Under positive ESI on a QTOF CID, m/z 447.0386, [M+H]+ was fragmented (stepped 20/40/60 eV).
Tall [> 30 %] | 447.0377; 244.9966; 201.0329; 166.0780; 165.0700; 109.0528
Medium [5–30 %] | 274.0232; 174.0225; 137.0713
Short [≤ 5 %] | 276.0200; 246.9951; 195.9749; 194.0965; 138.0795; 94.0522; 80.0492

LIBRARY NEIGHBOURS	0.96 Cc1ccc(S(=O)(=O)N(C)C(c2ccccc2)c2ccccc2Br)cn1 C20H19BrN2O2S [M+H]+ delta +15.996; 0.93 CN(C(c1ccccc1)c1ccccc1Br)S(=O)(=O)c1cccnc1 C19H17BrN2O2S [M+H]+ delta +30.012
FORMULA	C20H19BrN2O3S
FRAGMENTS	201.0329 C7H9N2O3S+; 166.0780 C13H10+; 109.0528 C6H7NO+
SMILES	COc1cncc(S(=O)(=O)N(C)C(c2ccccc2)c2ccccc2Br)c1
